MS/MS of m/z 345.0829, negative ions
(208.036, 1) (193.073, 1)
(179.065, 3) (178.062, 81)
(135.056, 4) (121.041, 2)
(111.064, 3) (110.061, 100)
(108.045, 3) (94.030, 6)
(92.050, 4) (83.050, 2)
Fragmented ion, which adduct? [M-H]-. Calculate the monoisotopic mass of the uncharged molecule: 346.0900. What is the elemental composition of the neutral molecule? C16H15FN4O2S. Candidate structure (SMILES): c1ccoc1CN(C)C(=O)Nc1nnc(Cc2cccc(F)c2)s1. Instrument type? Bruker timsTOF Pro 2. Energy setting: 40 eV. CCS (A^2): 187.5.
